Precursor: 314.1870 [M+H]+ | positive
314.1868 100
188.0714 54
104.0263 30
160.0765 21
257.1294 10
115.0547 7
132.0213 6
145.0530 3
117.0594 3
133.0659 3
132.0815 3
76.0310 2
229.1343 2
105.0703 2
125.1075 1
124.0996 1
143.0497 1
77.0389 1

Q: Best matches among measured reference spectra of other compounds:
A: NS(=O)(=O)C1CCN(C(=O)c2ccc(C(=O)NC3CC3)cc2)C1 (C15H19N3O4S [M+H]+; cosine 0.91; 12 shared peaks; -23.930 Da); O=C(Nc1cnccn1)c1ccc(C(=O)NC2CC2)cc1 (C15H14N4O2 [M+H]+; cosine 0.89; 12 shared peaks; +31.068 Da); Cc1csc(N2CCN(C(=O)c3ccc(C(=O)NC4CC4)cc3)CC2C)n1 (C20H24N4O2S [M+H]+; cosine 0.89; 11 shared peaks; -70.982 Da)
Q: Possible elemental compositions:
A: C15H24FN3O3 (-1.4 ppm), C18H23N3O2 (+2.2 ppm), C17H28ClNO2 (-3.6 ppm), C13H24ClN7 (+5.0 ppm); 25 CHNOPSFCl formulas within 10 ppm
Q: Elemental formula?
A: C18H23N3O2
Q: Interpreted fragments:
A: 257.1294 C15H17N2O2+; 188.0714 C11H10NO2+; 160.0765 C10H10NO+
Q: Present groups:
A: amide, secondary amine, benzene ring, piperidine, pyrrolidine
Q: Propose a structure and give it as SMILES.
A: O=C(NC1CC1)c1ccc(C(=O)N2CCCC3CNCC32)cc1
Q: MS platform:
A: Bruker timsTOF Pro 2
Q: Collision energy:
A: stepped 20/40/60 eV
Q: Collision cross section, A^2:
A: 187.2
